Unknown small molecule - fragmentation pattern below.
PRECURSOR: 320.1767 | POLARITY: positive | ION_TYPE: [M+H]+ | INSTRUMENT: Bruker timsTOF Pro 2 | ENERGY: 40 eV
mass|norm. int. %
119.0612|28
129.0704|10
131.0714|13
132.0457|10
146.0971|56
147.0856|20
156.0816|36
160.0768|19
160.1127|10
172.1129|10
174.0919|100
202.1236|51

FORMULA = C20H21N3O
SMILES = O=C(CCn1cnc2ccccc21)Nc1cccc2c1CCCC2
